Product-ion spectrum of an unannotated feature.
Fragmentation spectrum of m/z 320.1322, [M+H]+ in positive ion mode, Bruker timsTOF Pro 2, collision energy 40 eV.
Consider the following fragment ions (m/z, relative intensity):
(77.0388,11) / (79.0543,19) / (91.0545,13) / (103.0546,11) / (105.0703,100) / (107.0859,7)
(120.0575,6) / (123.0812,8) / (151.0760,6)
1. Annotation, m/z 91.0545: C7H7+
2. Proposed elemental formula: C17H21NO3S
3. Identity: 2-methoxy-4,5-dimethyl-N-(2-phenylethyl)benzene-1-sulfonamide
4. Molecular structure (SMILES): COc1cc(C)c(C)cc1S(=O)(=O)NCCc1ccccc1
